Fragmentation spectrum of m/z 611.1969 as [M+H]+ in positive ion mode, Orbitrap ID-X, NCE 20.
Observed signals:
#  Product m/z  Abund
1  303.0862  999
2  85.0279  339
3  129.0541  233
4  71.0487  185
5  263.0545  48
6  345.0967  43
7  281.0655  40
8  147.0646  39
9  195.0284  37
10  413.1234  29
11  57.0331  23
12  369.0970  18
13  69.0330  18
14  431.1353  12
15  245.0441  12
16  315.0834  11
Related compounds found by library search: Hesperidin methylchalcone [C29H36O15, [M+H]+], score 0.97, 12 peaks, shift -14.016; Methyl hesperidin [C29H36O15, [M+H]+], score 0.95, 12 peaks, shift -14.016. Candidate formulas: C28H34O15 (-0.2 ppm), C24H32FN8O6PS (+1.5 ppm), C18H39F4N4O8PS2 (+2.2 ppm), C31H35ClF4N2S2 (+4.9 ppm); 441 CHNOPSFCl formulas within 5 ppm. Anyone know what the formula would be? C28H34O15. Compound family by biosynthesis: Shikimates and Phenylpropanoids > Flavonoids > Flavanones. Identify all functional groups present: ketone; phenol; alcohol; methoxy; glycoside; benzene ring. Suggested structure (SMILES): COc1ccc(C2CC(=O)c3c(O)cc(OC4OC(COC5OC(C)C(O)C(O)C5O)C(O)C(O)C4O)cc3O2)cc1O. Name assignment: hesperidin.
